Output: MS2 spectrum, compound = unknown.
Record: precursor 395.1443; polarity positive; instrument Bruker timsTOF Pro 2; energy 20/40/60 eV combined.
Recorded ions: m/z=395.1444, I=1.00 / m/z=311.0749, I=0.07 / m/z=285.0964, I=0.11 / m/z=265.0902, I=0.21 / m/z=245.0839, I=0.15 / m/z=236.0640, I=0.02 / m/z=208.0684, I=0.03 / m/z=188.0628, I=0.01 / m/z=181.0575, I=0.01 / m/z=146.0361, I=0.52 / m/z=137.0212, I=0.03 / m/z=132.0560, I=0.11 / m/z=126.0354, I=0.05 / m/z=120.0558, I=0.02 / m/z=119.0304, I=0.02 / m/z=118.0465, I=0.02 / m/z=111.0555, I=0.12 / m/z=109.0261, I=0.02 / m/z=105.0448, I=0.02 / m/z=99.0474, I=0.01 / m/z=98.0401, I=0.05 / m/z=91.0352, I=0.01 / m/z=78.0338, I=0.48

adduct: [M+H]+
neutral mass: 394.1365
formula: C17H17F3N6O2
rdbe: 11
groups: nitrile, urea, pyridine, pyrrolidine, trifluoromethyl
smiles: N#CCCCNC(=O)N1CCC(c2nc(-c3ccccn3)no2)(C(F)(F)F)C1
name: N-(3-cyanopropyl)-3-[3-(pyridin-2-yl)-1,2,4-oxadiazol-5-yl]-3-(trifluoromethyl)pyrrolidine-1-carboxamide
